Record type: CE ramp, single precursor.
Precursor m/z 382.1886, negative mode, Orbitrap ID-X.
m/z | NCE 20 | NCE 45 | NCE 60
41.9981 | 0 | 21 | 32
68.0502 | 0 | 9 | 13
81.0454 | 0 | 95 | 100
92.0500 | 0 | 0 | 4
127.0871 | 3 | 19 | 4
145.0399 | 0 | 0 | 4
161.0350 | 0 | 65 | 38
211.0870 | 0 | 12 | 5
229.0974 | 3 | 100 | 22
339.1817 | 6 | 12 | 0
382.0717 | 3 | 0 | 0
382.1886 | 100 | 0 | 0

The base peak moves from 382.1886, C20H24N5O3-, at the lowest energy to 81.0454, C4H5N2-, at the highest.
- What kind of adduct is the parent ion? [M-H]-
- Label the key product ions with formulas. 339.1817 C19H23N4O2-, 229.0974 C13H13N2O2-, 211.0870 C13H11N2O-, 161.0350 C8H5N2O2-, 127.0871 C6H11N2O-, 81.0454 C4H5N2-, 68.0502 C4H6N-, 41.9981 CNO-
- Top-ranked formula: C20H25N5O3
- Give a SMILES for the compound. CCn1nc(C)cc1C(=O)Nc1ccccc1C(=O)N1CCC(C(N)=O)CC1
